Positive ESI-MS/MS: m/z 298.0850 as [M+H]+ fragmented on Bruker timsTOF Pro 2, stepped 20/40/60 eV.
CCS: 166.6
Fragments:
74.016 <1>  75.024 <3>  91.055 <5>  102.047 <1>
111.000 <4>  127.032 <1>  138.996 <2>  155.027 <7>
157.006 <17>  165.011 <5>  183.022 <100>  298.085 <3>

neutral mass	297.0768
precursor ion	C14H17ClNO4+
fragments	183.022 C9H8ClO2+; 165.011 C9H6ClO+; 157.006 C7H6ClO2+; 155.027 C8H8ClO+; 91.055 C7H7+
diagnostic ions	91.055 = benzyl/tropylium
formula	C14H16ClNO4
rdbe	7
groups	carboxylic acid, tertiary amine, benzene ring, pyrrolidine, aryl chloride
smiles	O=C(O)C1CCCN1Cc1cc(Cl)c2c(c1)OCCO2
name	(2R)-1-[(8-chloro-2,3-dihydro-1,4-benzodioxin-6-yl)methyl]pyrrolidine-2-carboxylic acid
